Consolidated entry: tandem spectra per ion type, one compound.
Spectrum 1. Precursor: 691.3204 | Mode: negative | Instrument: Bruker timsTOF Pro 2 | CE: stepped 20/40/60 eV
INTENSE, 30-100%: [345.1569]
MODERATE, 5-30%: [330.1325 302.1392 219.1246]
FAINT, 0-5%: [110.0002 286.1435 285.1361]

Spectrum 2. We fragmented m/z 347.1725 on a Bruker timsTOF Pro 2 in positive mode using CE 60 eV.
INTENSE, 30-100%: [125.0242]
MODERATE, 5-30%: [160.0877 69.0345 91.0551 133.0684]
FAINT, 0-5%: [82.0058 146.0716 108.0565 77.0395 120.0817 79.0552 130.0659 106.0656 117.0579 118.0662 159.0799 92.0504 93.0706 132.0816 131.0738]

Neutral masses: 346.1638 from 691.3204 as [2M-H]-; 346.1652 from 347.1725 as [M+H]+.
- Formula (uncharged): C17H22N4O4
- Fragment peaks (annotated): from the [M+H]+ precursor, 160.0877 C9H10N3+; 146.0716 C8H8N3+; 125.0242 C6H5O3+; 91.0551 C7H7+; 69.0345 C4H5O+
- Report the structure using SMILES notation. COCc1n[nH]c(C2CN(C(=O)c3ccc(OC)o3)CC2C2CC2)n1
